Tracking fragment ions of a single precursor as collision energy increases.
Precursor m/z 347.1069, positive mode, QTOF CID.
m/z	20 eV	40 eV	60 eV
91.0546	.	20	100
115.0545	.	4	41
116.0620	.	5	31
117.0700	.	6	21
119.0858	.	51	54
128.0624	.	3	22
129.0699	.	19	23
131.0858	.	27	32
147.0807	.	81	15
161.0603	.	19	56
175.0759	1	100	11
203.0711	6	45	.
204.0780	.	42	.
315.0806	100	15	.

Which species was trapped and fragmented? [M+H]+
What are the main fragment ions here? 315.0806 C16H15N2O3S+; 204.0780 C12H12O3+; 203.0711 C12H11O3+; 175.0759 C11H11O2+; 161.0603 C10H9O2+; 147.0807 C10H11O+; 131.0858 C10H11+; 129.0699 C10H9+
Elemental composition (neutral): C17H18N2O4S
Name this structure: 7-{[3-(1-methoxyethyl)-1,2,4-thiadiazol-5-yl]oxy}-4-(propan-2-yl)-2H-chromen-2-one
Which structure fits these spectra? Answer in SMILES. COC(C)c1nsc(Oc2ccc3c(C(C)C)cc(=O)oc3c2)n1
